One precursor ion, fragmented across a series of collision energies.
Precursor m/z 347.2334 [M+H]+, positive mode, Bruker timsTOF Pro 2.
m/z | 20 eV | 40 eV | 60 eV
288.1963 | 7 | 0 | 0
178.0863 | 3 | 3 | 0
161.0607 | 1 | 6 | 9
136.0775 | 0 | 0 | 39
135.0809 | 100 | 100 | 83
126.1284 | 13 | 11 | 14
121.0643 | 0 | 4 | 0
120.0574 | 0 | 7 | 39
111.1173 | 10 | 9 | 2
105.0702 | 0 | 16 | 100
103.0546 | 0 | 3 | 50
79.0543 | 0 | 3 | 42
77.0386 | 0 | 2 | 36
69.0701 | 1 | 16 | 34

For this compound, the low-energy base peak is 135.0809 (C9H11O+) and the high-energy base peak is 105.0702 (C8H9+).
- Which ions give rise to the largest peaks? 136.0775 C8H10NO+, 135.0809 C9H11O+, 126.1284 C8H16N+, 120.0574 C8H8O+, 111.1173 C8H15+, 105.0702 C8H9+, 103.0546 C8H7+, 79.0543 C6H7+
- Suggest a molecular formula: C20H30N2O3
- SMILES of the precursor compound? COc1ccc(C(CC(=O)NC2CCCCCCC2)NC(C)=O)cc1
